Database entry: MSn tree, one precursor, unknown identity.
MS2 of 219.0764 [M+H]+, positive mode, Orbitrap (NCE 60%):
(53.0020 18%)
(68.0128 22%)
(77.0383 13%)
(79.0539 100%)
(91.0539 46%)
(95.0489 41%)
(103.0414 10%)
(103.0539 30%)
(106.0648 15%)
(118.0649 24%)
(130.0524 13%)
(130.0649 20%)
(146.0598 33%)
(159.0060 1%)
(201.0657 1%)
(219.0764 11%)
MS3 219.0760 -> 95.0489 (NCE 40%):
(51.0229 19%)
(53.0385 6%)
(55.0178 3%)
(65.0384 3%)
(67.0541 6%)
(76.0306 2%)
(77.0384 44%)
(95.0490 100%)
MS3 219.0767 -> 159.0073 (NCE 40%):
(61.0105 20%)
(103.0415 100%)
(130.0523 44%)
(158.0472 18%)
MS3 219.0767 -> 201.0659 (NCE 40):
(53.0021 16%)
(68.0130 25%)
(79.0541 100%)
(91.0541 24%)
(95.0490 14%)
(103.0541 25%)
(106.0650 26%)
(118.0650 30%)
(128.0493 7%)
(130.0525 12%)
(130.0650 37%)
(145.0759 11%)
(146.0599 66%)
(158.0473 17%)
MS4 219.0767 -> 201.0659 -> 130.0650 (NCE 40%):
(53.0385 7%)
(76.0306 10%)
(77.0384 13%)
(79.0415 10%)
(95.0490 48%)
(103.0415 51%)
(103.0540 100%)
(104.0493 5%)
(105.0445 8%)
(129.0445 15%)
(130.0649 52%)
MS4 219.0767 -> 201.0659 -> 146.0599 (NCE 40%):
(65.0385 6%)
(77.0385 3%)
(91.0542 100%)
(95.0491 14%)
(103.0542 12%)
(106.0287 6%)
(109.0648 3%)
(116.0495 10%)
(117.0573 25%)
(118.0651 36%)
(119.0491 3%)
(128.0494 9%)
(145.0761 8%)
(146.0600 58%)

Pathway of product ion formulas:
C11H11N2O3+ -(C2H8N2)-> C9H3O3+
C11H11N2O3+ -(H2O)-> C11H9N2O2+ -(C2HNO)-> C9H8NO+
- Top-ranked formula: C11H10N2O3
- Connectivity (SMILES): C(=O)(O)c1cc(=O)n(-c2ccc(C)cc2)[nH]1
- Exam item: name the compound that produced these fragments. 1-(4-methylphenyl)-5-oxo-2,5-dihydro-1H-pyrazole-3-carboxylic acid
